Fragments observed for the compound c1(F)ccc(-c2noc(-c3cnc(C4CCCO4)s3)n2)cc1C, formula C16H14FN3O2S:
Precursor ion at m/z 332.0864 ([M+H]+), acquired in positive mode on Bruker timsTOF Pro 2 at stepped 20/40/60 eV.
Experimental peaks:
80.0507 2
97.0115 2
109.0457 7 C7H6F+
110.0068 3
124.0225 5
136.0225 18
137.0306 15
138.0016 4
149.0524 4 C8H6FN2+
177.0465 6 C9H6FN2O+
182.0276 3
192.0287 4
235.0335 3
262.0451 6 C12H9FN3OS+
271.0700 6
288.0599 2 C14H11FN3OS+
302.0767 8 C15H13FN3OS+
312.0612 3
314.0761 36 C16H13FN3OS+
332.0869 100 C16H15FN3O2S+
CCS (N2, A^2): 182.8
